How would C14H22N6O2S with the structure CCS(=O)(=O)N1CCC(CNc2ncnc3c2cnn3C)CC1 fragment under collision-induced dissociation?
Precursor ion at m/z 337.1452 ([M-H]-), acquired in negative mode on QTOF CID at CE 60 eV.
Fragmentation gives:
ms2 <- data.frame(mz = c(148.0635, 121.0517, 133.0402, 132.0330, 79.9810, 106.0283, 108.0118, 105.0318, 65.0144, 79.0284, 94.0422, 131.0373),
  intensity = c(100, 47, 24, 20, 19, 17, 9, 3, 3, 3, 3, 3))
